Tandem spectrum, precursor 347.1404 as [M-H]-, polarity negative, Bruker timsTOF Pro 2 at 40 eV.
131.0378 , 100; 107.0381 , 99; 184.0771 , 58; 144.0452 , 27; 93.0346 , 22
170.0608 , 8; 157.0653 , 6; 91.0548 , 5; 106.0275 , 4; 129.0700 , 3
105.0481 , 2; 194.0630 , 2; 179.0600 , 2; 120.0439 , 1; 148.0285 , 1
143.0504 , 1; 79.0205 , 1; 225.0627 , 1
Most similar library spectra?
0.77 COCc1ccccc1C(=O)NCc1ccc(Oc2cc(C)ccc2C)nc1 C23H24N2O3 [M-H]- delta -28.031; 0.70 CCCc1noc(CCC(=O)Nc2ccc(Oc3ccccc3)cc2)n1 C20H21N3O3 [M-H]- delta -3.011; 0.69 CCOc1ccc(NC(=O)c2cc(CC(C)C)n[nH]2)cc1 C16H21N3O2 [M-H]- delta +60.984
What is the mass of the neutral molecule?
348.1474
Which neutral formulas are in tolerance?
C14H25F4O3P (-0.2 ppm), C10H25FN4O6S (-0.6 ppm), C21H20N2O3 (+0.8 ppm), C12H27Cl2FN4O2 (-5.3 ppm), C11H18F6N6 (-5.9 ppm); 69 CHNOPSFCl formulas within 10 ppm
Composition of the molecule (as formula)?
C21H20N2O3
Peak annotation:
184.0771 C12H10NO-; 170.0608 C11H8NO-; 144.0452 C9H6NO-; 131.0378 C8H5NO-; 107.0381 C6H5NO-; 93.0346 C6H5O-; 91.0548 C7H7-
Write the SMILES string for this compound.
COCc1ccccc1C(=O)NCc1ccc(Oc2ccccc2)nc1
Compound:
2-(methoxymethyl)-N-[(6-phenoxypyridin-3-yl)methyl]benzamide
